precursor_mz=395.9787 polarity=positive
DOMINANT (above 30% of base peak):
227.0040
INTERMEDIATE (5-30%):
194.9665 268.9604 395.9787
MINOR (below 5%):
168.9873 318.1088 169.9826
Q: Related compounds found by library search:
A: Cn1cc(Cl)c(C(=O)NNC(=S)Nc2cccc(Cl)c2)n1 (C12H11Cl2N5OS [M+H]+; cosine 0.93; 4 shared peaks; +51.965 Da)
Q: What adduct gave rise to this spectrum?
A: [M+H]+
Q: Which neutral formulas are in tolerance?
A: C16H11Cl2N3OS2 (-1.6 ppm), C13H6ClN5O6S (-3.3 ppm), C8H7F5N5O2PS2 (+3.9 ppm); 77 CHNOPSFCl formulas within 5 ppm
Q: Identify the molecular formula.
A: C16H11Cl2N3OS2
Q: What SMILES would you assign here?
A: O=C(NNC(=S)Nc1ccc(Cl)cc1)c1sc2ccccc2c1Cl
Q: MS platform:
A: Orbitrap ID-X
Q: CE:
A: 15% (normalized)
